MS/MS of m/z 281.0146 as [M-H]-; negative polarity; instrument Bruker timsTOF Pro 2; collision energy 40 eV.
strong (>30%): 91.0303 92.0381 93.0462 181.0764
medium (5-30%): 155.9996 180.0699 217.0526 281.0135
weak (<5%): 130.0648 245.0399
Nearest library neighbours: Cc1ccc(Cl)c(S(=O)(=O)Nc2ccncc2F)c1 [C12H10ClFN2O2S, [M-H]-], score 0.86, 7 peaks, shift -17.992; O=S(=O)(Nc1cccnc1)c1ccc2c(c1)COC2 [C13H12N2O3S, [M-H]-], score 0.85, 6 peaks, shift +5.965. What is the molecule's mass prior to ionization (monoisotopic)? 282.0230. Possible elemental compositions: C8HF3N8O (-2.4 ppm), C12H11ClN2O2S (-3.9 ppm), C12H8ClF5 (-5.6 ppm); 58 CHNOPSFCl formulas within 10 ppm. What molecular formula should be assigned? C12H11ClN2O2S. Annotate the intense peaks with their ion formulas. 155.9996 C5H4N2O2S-, 93.0462 C5H5N2-, 92.0381 C5H4N2-, 91.0303 C5H3N2-. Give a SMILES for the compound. Cc1ccc(S(=O)(=O)Nc2cccnc2)c(Cl)c1.
